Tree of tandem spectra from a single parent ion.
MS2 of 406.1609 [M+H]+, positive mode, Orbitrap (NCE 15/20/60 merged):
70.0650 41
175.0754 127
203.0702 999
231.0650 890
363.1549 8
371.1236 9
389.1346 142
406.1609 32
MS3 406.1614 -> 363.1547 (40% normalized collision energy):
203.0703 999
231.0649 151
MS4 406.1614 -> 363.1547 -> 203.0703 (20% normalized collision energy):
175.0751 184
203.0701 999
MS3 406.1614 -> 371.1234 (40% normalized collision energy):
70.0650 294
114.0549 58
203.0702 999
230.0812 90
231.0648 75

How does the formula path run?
C19H24N3O7+ -(CHNO)-> C18H23N2O6+ -(C6H12N2O3)-> C12H11O3+
C19H24N3O7+ -(H5NO)-> C19H19N2O6+
Q: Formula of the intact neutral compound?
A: C19H23N3O7
Q: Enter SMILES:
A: c12c(O)cc(C)cc1oc(=O)c(CC(=O)NC(CCCNC(N)=O)C(=O)O)c2C
Q: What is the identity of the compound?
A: EiM07-28518
